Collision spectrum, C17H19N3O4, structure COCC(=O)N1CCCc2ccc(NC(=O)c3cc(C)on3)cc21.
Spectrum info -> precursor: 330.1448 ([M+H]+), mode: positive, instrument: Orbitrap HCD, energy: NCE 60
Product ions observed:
- 5 to 30%: 159.0548 [C9H7N2O+], 184.0866 [C11H10N3+], 188.0942 [C11H12N2O+], 200.1177 [C12H14N3+], 214.0972 [C12H12N3O+], 224.0816 [C13H10N3O+], 224.1183, 240.1130 [C14H14N3O+]
- over 30%: 43.0176 [C2H3O+], 45.0333 [C2H5O+], 128.0337, 144.0804 [C10H10N+], 172.0867 [C10H10N3+], 187.0862 [C11H11N2O+], 200.0815 [C11H10N3O+], 210.1023 [C13H12N3+], 212.0817 [C12H10N3O+], 215.0813 [C12H11N2O2+], 226.0972 [C13H12N3O+], 228.1130 [C13H14N3O+]
